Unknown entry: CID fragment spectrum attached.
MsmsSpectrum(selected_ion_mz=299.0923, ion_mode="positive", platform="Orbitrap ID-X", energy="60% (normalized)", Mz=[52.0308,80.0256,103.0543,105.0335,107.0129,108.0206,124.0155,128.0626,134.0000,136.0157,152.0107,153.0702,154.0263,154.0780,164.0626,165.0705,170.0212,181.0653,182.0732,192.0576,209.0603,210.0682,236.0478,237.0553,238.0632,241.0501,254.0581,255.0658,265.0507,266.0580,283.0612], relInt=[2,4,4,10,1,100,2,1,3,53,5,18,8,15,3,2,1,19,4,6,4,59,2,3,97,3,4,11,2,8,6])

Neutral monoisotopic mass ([M+H]+): 299.0923 - 1.0073 = 298.0850 Da
Accurate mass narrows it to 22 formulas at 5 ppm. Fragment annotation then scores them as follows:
C10H14N6O3S +0.7 ppm, 89%
C9H16ClFN4O4 +2.1 ppm, 73%
C8H16FN4O5P +2.6 ppm, 95%
C17H14O5 +3.0 ppm, 100%
C15H16F2O2S +3.7 ppm, 80%
Formula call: C17H14O5 | +3.0 ppm | RDBE 11
Taking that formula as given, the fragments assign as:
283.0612 C16H11O5+, loss of CH4
266.0580 C16H10O4+, loss of CH5O
255.0658 C15H11O4+, loss of C2H4O
254.0581 C15H10O4+, loss of C2H5O
238.0632 C15H10O3+, loss of C2H5O2
210.0682 C14H10O2+, loss of C3H5O3
192.0576 C14H8O+, loss of C3H7O4
Substructures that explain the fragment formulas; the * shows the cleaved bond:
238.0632 *c1cc2oc(-c3ccccc3)cc(=O)c2c(O)c1*
Biosynthesis-based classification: Shikimates and Phenylpropanoids / Flavonoids
Conclusion: Mosloflavone, C17H14O5, COc1cc2oc(-c3ccccc3)cc(=O)c2c(O)c1OC.
